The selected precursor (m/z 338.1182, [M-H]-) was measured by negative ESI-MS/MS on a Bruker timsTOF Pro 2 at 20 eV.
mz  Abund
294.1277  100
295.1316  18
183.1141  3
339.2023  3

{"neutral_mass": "339.1253", "candidate_formulas": "C15H21N3O4S (+0.6 ppm), C18H18ClN5 (+1.2 ppm), C17H23Cl2N3 (-4.2 ppm), C10H21F4N3O3S (+4.4 ppm), C14H26ClNO4S (-4.8 ppm); 59 CHNOPSFCl formulas within 10 ppm", "formula": "C15H21N3O4S", "smiles": "CC(NC(=O)CN1CCCCCCC1=O)c1ncc(C(=O)O)s1"}
